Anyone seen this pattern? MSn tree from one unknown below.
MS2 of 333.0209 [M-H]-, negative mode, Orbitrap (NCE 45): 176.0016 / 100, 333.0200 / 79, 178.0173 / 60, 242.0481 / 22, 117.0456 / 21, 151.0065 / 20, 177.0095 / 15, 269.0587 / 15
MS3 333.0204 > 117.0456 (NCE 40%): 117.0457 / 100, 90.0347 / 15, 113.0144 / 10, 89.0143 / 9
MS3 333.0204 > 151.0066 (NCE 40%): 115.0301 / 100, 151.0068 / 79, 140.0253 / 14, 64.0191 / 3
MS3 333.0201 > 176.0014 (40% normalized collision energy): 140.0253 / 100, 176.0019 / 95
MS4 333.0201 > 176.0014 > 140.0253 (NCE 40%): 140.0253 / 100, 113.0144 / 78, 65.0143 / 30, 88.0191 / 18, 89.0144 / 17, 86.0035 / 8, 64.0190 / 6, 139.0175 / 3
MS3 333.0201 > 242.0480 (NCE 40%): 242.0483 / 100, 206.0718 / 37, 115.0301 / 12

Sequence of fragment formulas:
C14H10ClN4O2S- -(C6H7NO2S)-> C8H3ClN3- -(ClH)-> C8H2N3-
{"formula": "C14H11ClN4O2S", "name": "Chlorsulfaquinoxaline", "smiles": "Nc1ccc(S(=O)(=O)Nc2cnc3c(Cl)cccc3n2)cc1"}
